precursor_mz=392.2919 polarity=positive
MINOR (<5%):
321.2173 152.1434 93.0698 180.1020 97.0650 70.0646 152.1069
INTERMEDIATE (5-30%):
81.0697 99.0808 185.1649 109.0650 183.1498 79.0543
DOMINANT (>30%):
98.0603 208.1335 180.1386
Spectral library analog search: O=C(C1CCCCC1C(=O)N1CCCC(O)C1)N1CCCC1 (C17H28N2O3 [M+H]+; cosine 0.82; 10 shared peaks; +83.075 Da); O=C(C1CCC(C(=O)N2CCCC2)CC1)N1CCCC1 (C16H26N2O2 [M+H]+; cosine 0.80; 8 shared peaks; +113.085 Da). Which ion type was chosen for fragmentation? [M+H]+. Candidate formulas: C20H42NO4P (-1.3 ppm), C22H37N3O3 (+2.9 ppm), C19H41N3O3S (-5.7 ppm), C20H36F3N3O (+9.1 ppm); 18 CHNOPSFCl formulas within 10 ppm. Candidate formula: C22H37N3O3. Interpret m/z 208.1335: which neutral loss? C10H20N2O. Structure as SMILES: O=C(C1CCCCC1C(=O)N1CCN(CC2CCOCC2)CC1)N1CCCC1. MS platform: Bruker timsTOF Pro 2. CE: 60 eV. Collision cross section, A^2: 196.6.
